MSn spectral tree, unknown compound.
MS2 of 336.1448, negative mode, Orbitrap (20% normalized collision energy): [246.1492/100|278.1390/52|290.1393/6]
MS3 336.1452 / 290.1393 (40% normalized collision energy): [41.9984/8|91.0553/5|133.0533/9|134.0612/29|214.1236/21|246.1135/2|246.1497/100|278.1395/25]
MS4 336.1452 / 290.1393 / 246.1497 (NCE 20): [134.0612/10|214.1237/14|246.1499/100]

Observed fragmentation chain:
C17H22NO6-, minus CH2O2 gives C16H20NO4-, minus CO2 gives C15H20NO2-
{"adduct": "[M+HCOO]-", "formula": "C16H21NO4", "smiles": "COC1CCCCC1NC(=O)c1cccc(CC(=O)O)c1"}
